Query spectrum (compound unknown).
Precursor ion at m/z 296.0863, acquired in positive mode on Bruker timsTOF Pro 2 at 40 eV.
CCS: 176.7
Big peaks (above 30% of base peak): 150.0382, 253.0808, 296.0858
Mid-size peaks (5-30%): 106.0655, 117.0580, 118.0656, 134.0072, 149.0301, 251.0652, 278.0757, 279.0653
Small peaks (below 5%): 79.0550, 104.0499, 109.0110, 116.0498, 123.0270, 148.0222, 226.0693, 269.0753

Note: [M+H]+ assumed; M = 296.0863 - 1.0073 = 295.0790 Da.
A 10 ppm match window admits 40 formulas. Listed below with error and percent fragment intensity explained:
C13H14FN3O2S -0.2 ppm, 96%
C14H18NO2PS -1.9 ppm, 96%
C15H18ClNOS -2.5 ppm, 85%
C16H13N3OS +3.7 ppm, 96%
Tie-break: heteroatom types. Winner C16H13N3OS (+3.7 ppm, RDBE 12); runner-up C13H14FN3O2S needs more element kinds.
Main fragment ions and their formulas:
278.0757 C16H12N3S+, loss of water (H2O)
253.0808 C15H13N2S+, loss of isocyanic acid (CHNO)
251.0652 C15H11N2S+, loss of formamide (or NH3 + CO) (CH3NO)
With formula C16H13N3OS, the structure that explains the spectrum is Cc1cncc(-c2csc(-c3cccc(C(N)=O)c3)n2)c1.
